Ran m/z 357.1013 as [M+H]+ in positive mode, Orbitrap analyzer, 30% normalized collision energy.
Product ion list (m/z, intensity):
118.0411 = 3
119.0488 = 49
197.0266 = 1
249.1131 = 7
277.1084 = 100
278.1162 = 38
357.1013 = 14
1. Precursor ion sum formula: C17H17N4O3S+
2. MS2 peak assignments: 278.1162 C16H14N4O+; 277.1084 C16H13N4O+; 119.0488 C8H7O+
3. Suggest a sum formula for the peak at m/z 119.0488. C8H7O+
4. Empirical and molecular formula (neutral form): C17H16N4O3S
5. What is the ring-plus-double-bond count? 12
6. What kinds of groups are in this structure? amide; sulfone; benzene ring
7. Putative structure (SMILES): c1n[nH]c(-c2cccc(NC(=O)c3ccc(CS(C)(=O)=O)cc3)c2)n1
